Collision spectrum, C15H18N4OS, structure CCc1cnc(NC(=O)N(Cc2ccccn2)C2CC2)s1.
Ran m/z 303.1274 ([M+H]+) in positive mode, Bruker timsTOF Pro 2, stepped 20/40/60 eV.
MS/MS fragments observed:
strong (>30%): 155.0279 149.1081 92.0502
medium (5-30%): 175.0871 140.0043 132.0808
weak (<5%): 126.9969 94.0656
Ion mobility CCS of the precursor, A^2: 168.3
